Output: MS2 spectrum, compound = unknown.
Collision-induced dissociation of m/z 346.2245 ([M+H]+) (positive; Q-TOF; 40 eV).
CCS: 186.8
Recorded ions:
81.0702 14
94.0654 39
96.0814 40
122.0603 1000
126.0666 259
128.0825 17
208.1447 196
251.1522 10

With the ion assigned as [M+H]+, the free molecule has mass 346.2245 - 1.0073 = 345.2172.
formula_candidates=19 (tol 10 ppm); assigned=C18H27N5O2; error=+2.2 ppm; rdbe=8
Identify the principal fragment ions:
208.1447 C11H18N3O+, loss of C7H10N2O
126.0666 C5H8N3O+, loss of C13H20N2O
122.0603 C7H8NO+, loss of C11H20N4O
96.0814 C6H10N+, loss of C12H18N4O2
94.0654 C6H8N+, loss of C12H20N4O2
Assigned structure c1(CC2CCCCC2NC(=O)c2ccc(C)n2C)nn(C)c(=O)n1C; molecular formula C18H27N5O2.
